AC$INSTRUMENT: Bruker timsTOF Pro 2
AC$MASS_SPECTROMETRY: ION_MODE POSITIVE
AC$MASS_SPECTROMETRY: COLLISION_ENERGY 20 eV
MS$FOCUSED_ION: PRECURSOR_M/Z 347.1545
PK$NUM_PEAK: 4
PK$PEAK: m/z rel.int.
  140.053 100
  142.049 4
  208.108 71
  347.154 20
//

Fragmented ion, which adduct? [M+H]+. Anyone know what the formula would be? C17H22N4O2S. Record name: N-[2-(5-methyl-1,3-thiazol-2-yl)propan-2-yl]-4-(morpholin-4-yl)pyridine-2-carboxamide. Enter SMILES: Cc1cnc(C(C)(C)NC(=O)c2cc(N3CCOCC3)ccn2)s1.
